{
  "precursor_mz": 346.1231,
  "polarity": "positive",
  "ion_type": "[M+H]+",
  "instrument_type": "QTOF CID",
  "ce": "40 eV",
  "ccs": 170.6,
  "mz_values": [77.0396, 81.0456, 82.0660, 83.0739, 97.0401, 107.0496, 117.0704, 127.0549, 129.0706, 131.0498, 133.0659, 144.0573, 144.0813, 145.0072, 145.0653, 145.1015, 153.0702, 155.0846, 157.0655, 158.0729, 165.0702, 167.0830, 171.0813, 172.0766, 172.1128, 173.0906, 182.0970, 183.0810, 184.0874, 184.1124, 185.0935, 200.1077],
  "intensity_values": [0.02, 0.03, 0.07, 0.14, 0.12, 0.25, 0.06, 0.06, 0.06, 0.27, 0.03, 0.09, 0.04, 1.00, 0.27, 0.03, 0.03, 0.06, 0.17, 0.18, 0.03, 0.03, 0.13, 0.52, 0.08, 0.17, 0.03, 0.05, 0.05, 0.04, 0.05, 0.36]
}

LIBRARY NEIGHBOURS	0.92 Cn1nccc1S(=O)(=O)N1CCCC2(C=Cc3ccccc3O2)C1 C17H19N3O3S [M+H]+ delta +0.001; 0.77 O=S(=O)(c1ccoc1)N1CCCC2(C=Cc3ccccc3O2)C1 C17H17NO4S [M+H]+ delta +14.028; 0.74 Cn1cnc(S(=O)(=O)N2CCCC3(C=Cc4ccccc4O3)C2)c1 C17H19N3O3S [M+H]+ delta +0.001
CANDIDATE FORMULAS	C17H19N3O3S (+3.2 ppm), C11H20N7O2PS (+6.2 ppm), C12H24ClNO8 (-9.3 ppm); 70 CHNOPSFCl formulas within 10 ppm
FORMULA	C17H19N3O3S
NAME	1'-[(1-methyl-1H-pyrazol-4-yl)sulfonyl]spiro[chromene-2,3'-piperidine]
SMILES	O=S(=O)(c1cnn(C)c1)N1CCCC2(C=Cc3ccccc3O2)C1
